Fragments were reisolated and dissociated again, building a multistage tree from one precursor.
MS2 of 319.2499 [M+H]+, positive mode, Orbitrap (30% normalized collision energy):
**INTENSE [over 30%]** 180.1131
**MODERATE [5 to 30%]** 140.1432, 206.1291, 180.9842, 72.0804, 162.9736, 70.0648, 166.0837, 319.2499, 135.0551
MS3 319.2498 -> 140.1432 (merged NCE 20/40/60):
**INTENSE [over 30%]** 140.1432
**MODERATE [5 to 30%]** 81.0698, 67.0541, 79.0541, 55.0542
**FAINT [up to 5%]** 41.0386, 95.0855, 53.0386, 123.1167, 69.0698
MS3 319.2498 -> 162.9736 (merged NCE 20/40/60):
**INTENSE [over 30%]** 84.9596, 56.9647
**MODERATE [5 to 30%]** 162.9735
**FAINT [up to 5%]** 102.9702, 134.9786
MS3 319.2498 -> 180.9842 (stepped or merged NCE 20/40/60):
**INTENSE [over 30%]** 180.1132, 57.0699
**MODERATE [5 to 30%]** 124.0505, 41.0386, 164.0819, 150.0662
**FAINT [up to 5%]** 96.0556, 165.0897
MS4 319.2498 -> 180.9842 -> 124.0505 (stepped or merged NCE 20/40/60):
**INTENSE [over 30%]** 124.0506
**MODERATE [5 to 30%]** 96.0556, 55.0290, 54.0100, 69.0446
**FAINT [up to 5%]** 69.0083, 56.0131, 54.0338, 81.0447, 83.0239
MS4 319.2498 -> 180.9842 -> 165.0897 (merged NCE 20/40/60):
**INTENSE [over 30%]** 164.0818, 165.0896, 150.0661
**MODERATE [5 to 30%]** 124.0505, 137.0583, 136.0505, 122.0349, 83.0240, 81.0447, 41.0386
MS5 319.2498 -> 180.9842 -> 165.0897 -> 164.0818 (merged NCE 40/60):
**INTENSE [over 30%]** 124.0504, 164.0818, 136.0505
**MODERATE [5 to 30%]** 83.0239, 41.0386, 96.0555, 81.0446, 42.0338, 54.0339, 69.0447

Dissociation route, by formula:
C18H31N4O+ -(C9H13N3O)-> C9H18N+
Q: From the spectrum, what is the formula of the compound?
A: C18H30N4O
Q: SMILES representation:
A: CC1CCN(C(=O)Nc2cc(C(C)(C)C)nn2C)CC12CCC2
